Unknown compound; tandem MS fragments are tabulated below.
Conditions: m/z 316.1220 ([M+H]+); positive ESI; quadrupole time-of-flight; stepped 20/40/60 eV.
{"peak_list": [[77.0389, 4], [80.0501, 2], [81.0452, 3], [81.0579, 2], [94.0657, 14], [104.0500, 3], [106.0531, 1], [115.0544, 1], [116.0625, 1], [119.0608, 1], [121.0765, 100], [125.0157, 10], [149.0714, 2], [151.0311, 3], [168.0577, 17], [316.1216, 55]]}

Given [M+H]+, one obtains M = 316.1220 - 1.0073 = 315.1147 Da.
formula_candidates=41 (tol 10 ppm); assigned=C17H18ClN3O; error=+2.8 ppm; rdbe=10
Identify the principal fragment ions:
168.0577 C9H11ClN+, loss of C8H8N2O
125.0157 C7H6Cl+, loss of C10H13N3O; chlorobenzyl
121.0765 C7H9N2+, loss of C10H10ClNO
94.0657 C6H8N+, loss of C11H11ClN2O
77.0389 C6H5+, loss of C11H14ClN3O; phenyl
Fragment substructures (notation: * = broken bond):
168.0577 *N1CC(c2cccc(Cl)c2)C1
125.0157 *C(*)c1cccc(Cl)c1
121.0765 *C1CCCc2[nH]ncc21
77.0389 *c1cccc(*)c1
Pretty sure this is O=C(C1CCCc2[nH]ncc21)N1CC(c2cccc(Cl)c2)C1 - formula checks out as C17H18ClN3O.
WARNING: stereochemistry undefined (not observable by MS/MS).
